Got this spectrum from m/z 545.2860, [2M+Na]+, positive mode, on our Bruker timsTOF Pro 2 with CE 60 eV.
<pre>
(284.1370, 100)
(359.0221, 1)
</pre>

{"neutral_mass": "261.1477", "formula": "C14H19N3O2", "fragments": "284.1370 C14H19N3NaO2+"}
